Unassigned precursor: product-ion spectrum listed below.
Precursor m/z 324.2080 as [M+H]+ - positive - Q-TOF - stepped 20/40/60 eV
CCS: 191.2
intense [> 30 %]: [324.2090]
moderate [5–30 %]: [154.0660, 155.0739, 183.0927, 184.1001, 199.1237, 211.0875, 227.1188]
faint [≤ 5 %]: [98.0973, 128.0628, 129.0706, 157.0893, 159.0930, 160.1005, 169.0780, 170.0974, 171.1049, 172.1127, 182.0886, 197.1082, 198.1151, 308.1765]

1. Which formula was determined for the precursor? C20H26N3O+
2. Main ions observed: 227.1188 C14H15N2O+; 199.1237 C13H15N2+; 184.1001 C12H12N2+; 183.0927 C12H11N2+; 155.0739 C11H9N+
3. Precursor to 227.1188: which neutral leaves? C6H11N
4. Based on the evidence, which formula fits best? C20H25N3O
5. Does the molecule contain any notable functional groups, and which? amide; aniline nitrogen; benzene ring; pyridine; pyrrolidine
6. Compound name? 4-[5-(3,3-dimethylpyrrolidine-1-carbonyl)pyridin-3-yl]-N,N-dimethylaniline
7. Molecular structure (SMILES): CN(C)c1ccc(-c2cncc(C(=O)N3CCC(C)(C)C3)c2)cc1
